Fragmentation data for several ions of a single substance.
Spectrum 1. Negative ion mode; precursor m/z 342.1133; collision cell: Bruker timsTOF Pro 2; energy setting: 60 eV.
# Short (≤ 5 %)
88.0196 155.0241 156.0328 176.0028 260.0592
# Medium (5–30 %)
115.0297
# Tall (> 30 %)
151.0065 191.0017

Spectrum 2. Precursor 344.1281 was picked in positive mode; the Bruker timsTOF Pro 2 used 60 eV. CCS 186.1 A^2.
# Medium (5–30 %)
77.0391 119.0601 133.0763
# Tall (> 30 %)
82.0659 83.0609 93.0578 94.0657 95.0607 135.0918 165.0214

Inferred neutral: 343.1206 from 342.1133 as [M-H]-; 343.1208 from 344.1281 as [M+H]+
Question: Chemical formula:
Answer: C17H18ClN5O
Question: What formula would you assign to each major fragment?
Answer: from the [M-H]- precursor, 191.0017 C9H4ClN2O-; 155.0241 C9H3N2O-; 151.0065 C7H4ClN2-; 115.0297 C7H3N2-
Question: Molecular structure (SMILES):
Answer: Cn1nccc1C1CCCN1CC(=O)Nc1ccc(C#N)c(Cl)c1
